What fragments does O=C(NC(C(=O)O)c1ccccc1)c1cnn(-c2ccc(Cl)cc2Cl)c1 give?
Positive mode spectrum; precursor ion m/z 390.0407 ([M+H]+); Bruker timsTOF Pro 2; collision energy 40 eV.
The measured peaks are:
1) peak 106.0651 / 120 = C7H8N+
2) peak 171.9711 / 32
3) peak 176.0129 / 41
4) peak 183.9711 / 35
5) peak 204.0087 / 59
6) peak 210.9834 / 58 = C9H5Cl2N2+
7) peak 238.9777 / 999 = C10H5Cl2N2O+
